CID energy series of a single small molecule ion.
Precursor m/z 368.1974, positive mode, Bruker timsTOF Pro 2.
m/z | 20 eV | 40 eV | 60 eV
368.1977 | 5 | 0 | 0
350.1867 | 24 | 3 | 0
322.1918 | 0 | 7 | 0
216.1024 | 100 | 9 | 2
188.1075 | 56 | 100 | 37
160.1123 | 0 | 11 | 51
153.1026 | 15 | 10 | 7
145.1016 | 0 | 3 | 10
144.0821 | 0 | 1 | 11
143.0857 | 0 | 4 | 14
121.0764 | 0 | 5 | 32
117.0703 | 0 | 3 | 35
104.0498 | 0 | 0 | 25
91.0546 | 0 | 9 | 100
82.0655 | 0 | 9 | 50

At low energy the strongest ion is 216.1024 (C13H14NO2+), but at high energy 91.0546 (C7H7+) outgrows it.
ADDUCT: [M+H]+
FRAGMENTS: 350.1867 C21H24N3O2+; 216.1024 C13H14NO2+; 188.1075 C12H14NO+; 160.1123 C11H14N+; 153.1026 C8H13N2O+; 145.1016 C11H13+; 144.0821 C10H10N+; 143.0857 C11H11+
FORMULA: C21H25N3O3
SMILES: c1cccc(C(C(=O)Nc2cc(CCOC)ccn2)N2CCCCC2=O)c1
